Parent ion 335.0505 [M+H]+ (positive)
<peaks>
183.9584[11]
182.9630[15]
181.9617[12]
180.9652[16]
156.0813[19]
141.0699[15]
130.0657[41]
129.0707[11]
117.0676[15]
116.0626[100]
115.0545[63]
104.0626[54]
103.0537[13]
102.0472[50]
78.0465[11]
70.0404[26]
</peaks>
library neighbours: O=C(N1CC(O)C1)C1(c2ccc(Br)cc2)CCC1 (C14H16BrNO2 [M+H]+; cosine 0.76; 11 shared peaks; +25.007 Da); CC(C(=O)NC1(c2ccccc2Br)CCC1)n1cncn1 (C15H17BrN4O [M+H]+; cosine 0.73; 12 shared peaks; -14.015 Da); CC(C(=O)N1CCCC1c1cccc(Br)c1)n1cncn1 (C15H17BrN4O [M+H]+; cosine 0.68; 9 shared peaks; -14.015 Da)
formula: C14H15BrN4O
groups: amide; benzene ring; aryl bromide
smiles: CC(C(=O)NC1(c2ccc(Br)cc2)CC1)n1cncn1
instrument: Bruker timsTOF Pro 2
collision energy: 60 eV
ccs: 174.8
